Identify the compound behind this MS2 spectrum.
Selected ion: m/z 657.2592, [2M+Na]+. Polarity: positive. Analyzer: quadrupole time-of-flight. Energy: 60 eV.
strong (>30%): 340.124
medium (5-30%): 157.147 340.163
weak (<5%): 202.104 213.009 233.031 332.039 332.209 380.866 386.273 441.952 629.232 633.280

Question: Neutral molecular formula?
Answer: C17H17F2N3O
Question: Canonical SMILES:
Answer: Cc1ccnc(C(NC(=O)Cc2ccc(F)c(F)c2)C2CC2)n1
